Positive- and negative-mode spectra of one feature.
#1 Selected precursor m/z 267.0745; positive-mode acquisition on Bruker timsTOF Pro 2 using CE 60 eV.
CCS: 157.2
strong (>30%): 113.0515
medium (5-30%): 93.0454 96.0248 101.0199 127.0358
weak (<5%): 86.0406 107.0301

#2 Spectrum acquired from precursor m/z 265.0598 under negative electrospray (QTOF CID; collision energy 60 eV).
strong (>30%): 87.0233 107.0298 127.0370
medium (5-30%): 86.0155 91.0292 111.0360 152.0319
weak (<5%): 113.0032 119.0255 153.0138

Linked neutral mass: 266.0672 from 267.0745 as [M+H]+, 266.0671 from 265.0598 as [M-H]-
{"formula": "C13H9F3N2O", "fragments": "from the [M-H]- precursor, 152.0319 C8H4F2N-, 127.0370 C7H5F2-, 111.0360 C5H4FN2-, 107.0298 C7H4F-, 87.0233 C7H3-", "smiles": "O=C(Cc1ccc(F)c(F)c1)Nc1ccncc1F"}
